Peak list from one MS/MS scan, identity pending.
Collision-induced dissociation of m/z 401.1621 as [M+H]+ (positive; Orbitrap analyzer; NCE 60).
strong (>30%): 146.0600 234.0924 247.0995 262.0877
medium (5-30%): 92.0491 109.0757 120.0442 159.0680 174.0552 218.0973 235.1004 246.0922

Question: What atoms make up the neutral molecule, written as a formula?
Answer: C23H20N4O3
Question: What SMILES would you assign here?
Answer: Cc1ccnc(NC(c2ccccc2[N+](=O)[O-])c2ccc3ccc(C)nc3c2O)c1
Question: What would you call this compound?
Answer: BoNT-IN-1
